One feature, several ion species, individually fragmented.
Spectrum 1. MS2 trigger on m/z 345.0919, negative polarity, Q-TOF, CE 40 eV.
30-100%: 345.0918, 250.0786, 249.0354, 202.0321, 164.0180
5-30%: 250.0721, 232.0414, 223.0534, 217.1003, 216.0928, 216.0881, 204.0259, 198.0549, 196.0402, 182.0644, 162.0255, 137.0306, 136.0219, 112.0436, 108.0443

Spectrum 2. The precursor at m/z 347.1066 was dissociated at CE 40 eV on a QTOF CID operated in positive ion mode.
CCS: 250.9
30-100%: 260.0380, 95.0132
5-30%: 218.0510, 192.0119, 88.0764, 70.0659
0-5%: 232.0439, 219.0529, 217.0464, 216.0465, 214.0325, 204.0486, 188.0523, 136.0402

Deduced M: 346.0992 from 345.0919 as [M-H]-; 346.0993 from 347.1066 as [M+H]+.
- Formula: C17H18N2O4S
- Fragment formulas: from the [M-H]- precursor, 250.0786 C12H14N2O2S-; 249.0354 C11H9N2O3S-; 202.0321 C11H8NOS-; 164.0180 C8H6NOS-; 136.0219 C7H6NS-
- Inferred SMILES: O=C(Nc1sc2c(c1C(=O)N1CCC(O)C1)CCC2)c1ccco1
